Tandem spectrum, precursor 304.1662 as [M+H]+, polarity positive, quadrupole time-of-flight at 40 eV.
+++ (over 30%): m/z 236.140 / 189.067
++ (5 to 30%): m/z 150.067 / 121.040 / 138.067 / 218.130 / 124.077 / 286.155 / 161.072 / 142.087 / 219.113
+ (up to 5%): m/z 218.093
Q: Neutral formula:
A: C16H21N3O3
Q: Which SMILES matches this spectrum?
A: CC1(C)C(O)CCN1C(=O)c1ccnc(NC(=O)C2CC2)c1
Q: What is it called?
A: N-[4-(3-hydroxy-2,2-dimethylpyrrolidine-1-carbonyl)pyridin-2-yl]cyclopropanecarboxamide
